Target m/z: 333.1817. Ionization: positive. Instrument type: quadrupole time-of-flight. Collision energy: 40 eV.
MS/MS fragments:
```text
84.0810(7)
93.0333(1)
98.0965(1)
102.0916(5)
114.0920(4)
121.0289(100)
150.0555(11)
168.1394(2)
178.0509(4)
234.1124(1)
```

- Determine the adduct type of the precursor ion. [M+H]+
- What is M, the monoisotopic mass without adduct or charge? 332.1736
- m/z 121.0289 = C7H5O2+
- Diagnostic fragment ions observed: 84.0810 = tetrahydropyridinium (piperidine type)
- What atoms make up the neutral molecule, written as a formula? C18H24N2O4
- What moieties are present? amide, benzene ring, piperidine
- Suggested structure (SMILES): NC(=O)COc1ccccc1C(=O)N1CCCC(OCC2CC2)C1
- Identify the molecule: 2-{2-[3-(cyclopropylmethoxy)piperidine-1-carbonyl]phenoxy}acetamide
